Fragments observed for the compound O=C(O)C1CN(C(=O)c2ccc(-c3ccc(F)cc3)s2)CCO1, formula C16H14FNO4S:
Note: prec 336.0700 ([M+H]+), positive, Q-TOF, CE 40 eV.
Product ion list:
133.046	20
177.018	5
205.013	100
207.010	6
CCS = 174.2
